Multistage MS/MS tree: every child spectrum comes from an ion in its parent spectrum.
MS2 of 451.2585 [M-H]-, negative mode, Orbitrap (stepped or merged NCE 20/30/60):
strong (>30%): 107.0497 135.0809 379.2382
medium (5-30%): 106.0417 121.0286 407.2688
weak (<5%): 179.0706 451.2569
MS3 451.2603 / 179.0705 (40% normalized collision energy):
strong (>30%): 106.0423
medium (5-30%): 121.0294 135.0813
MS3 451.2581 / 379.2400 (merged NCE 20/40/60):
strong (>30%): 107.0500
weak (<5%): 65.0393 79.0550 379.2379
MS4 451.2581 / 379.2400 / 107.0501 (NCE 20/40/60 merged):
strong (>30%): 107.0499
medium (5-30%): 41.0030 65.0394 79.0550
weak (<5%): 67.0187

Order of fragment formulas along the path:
C27H35N2O4-, minus C17H24N2O gives C10H11O3-
C27H35N2O4-, minus C3H4O2 gives C24H31N2O2-, minus C17H24N2O gives C7H7O-
- Top-ranked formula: C27H36N2O4
- Compound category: Piperidines / Phenylpiperidines
- What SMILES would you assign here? CCOc1cc(CC(=O)NC(CC(C)C)c2ccccc2N2CCCCC2)ccc1C(=O)O
- Name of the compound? Repaglinide
- Biological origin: Salvia regla
